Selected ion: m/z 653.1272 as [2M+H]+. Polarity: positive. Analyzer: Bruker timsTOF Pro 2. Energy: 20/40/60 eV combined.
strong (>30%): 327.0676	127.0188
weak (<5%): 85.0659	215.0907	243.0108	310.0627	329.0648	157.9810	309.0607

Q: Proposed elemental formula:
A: C13H15ClN4O2S
Q: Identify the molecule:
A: 3-{[(3-chloropyridin-4-yl)methyl]sulfanyl}-4-[(oxolan-2-yl)methyl]-4,5-dihydro-1H-1,2,4-triazol-5-one
Q: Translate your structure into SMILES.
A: O=c1[nH]nc(SCc2ccncc2Cl)n1CC1CCCO1
